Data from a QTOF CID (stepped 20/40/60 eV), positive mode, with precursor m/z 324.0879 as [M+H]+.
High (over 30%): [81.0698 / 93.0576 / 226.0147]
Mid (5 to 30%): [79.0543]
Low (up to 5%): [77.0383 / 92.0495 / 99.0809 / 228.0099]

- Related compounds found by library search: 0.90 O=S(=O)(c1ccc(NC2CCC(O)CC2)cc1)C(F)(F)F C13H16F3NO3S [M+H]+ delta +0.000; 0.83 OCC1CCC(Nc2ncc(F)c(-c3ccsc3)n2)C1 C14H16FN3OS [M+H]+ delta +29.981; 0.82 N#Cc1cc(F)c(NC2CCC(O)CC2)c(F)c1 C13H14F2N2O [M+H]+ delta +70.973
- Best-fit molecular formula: C13H16F3NO3S
- Formula, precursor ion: C13H17F3NO3S+
- MS2 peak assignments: 226.0147 C7H7F3NO2S+, 93.0576 C6H7N+, 81.0698 C6H9+, 79.0543 C6H7+, 77.0383 C6H5+
- Are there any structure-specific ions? 77.0383 = phenyl
- Inferred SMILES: O=S(=O)(c1ccccc1NC1CCC(O)CC1)C(F)(F)F
- Assigned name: 4-[(2-trifluoromethanesulfonylphenyl)amino]cyclohexan-1-ol
